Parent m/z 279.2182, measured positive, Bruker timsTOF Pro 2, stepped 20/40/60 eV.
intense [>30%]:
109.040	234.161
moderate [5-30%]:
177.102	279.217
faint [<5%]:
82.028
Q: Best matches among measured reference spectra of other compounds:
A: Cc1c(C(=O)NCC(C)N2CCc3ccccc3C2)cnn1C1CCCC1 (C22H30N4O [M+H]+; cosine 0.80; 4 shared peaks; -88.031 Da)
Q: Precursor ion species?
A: [M+NH4]+
Q: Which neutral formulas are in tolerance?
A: C15H23N3O (+1.0 ppm), C12H24FN3O2 (-3.4 ppm), C14H28ClNO (-6.0 ppm), C8H20FN9 (+6.9 ppm); 5 CHNOPSFCl formulas within 10 ppm
Q: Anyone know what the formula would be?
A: C15H23N3O
Q: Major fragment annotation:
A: 234.161 C13H20N3O+; 177.102 C10H13N2O+; 109.040 C5H5N2O+
Q: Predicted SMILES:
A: c1cc(C(=O)N2CCC(NCC3CC3)CC2)c(C)[nH]1
